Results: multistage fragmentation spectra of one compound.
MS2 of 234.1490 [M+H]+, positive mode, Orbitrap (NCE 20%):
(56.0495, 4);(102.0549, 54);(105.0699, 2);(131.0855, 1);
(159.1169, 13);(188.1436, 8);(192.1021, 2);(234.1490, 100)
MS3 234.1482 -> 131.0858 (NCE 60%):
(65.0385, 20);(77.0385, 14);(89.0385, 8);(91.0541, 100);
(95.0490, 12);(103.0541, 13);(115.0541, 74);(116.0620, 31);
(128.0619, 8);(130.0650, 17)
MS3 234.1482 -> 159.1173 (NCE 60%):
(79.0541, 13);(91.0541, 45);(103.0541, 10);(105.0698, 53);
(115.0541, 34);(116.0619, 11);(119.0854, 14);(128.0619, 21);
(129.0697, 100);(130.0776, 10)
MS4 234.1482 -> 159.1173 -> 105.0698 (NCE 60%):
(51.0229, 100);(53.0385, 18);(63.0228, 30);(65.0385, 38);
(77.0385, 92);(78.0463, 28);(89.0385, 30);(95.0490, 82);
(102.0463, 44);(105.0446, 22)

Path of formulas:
C14H20NO2+ -(C4H9NO2)-> C10H11+
C14H20NO2+ -(C2H5NO2)-> C12H15+ -(C4H6)-> C8H9+
1. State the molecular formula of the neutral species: C14H19NO2
2. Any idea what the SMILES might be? Cc1ccccc1C1CC(C)N(CC(=O)O)C1
